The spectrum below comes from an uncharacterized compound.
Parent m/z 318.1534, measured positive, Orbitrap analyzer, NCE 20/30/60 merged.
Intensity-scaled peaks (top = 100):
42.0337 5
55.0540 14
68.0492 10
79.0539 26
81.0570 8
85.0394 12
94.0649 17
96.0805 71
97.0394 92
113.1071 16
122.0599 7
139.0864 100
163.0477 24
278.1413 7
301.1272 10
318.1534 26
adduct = [M+H]+
neutral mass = 317.1463
formula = C13H18F3N5O
rdbe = 6
smiles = Cn1nc(C(F)(F)F)cc1CNC(=O)N1CC2CCC2(N)C1
